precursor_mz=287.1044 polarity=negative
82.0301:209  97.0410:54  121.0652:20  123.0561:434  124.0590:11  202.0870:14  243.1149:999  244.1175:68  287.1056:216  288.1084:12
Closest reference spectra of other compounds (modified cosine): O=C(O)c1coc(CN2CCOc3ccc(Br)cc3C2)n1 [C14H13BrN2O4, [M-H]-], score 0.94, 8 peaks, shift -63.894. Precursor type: [M-H]-. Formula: C15H16N2O4. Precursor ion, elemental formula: C15H15N2O4-. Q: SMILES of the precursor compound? Cc1ccc2c(c1)CN(Cc1nc(C(=O)O)co1)CCO2. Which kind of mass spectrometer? Bruker timsTOF Pro 2. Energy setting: 20 eV. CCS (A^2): 171.3.
